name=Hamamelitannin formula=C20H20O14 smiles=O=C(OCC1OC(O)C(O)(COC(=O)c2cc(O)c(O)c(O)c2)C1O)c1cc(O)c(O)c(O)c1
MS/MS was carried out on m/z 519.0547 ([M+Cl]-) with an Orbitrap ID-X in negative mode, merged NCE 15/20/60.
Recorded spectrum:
125.0236=32 (C6H5O3-); 169.0133=100 (C7H5O5-); 483.0781=21
